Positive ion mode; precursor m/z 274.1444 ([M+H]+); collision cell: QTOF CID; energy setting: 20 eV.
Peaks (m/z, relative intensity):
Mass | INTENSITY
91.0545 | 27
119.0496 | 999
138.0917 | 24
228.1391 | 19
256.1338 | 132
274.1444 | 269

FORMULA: C16H19NO3
SMILES: Cc1ccccc1C(=O)N1CCC2(CC1)CC2C(=O)O
